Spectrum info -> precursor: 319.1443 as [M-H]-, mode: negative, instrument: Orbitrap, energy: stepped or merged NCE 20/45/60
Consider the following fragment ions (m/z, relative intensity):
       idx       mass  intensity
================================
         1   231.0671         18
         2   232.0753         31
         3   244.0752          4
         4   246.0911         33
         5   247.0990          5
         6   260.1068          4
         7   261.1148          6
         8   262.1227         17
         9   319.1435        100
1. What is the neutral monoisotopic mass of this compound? 320.1525
2. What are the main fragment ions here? 262.1227 C18H16NO-; 261.1148 C18H15NO-; 246.0911 C17H12NO-; 232.0753 C16H10NO-; 231.0671 C16H9NO-
3. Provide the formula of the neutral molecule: C20H20N2O2
4. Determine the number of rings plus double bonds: 12
5. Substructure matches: lactam; methoxy; benzene ring; indole
6. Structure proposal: COc1cccc(-c2[nH]c3ccccc3c2C2CCC(=O)N2C)c1
